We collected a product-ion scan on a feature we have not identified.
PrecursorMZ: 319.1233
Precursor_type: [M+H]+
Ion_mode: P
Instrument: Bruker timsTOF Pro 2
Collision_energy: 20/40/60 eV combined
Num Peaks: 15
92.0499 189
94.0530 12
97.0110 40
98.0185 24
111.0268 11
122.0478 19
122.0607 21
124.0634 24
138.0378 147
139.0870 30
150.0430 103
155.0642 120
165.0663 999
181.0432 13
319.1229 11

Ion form [M+H]+; neutral M computed as 319.1233 - 1.0073 = 318.1160.
Accurate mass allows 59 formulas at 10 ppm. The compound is C15H18N4O2S (+3.1 ppm, 9 rings plus double bonds).
Explained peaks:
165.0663 C8H9N2O2+, loss of C7H10N2S
155.0642 C7H11N2S+, loss of C8H8N2O2
150.0430 C7H6N2O2+, loss of C8H13N2S
138.0378 C7H8NS+, loss of C8H11N3O2
92.0499 C6H6N+, loss of C9H13N3O2S
The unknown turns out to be 3-[(4-cyclopropyl-1,3-thiazol-2-yl)methyl]-1-(3-methoxy-6-methylpyridin-2-yl)urea; its formula is C15H18N4O2S and its SMILES is COc1ccc(C)nc1NC(=O)NCc1nc(C2CC2)cs1.
